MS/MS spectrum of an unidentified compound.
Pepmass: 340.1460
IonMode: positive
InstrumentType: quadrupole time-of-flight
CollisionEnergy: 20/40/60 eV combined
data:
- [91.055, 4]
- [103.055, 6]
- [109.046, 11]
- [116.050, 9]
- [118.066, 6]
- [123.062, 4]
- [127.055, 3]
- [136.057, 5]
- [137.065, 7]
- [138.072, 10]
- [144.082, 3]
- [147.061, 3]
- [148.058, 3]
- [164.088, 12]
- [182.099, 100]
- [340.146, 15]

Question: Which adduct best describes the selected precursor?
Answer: [M+H]+
Question: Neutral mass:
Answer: 339.1383
Question: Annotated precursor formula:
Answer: C19H19FN3O2+
Question: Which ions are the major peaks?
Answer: 182.099 C10H13FNO+, 164.088 C10H11FN+, 148.058 C9H7FN+, 138.072 C8H9FN+, 137.065 C8H8FN+, 136.057 C8H7FN+, 123.062 C8H8F+, 109.046 C7H6F+
Question: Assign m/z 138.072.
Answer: C8H9FN+
Question: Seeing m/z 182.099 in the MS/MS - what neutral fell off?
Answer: C9H6N2O
Question: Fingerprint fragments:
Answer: 109.046 = fluorobenzyl
Question: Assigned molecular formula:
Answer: C19H18FN3O2
Question: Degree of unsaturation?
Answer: 12
Question: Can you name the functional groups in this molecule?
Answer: nitrile, urea, benzene ring, morpholine, aryl fluoride
Question: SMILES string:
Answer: N#Cc1ccc(CNC(=O)N2CCOC(c3ccccc3F)C2)cc1
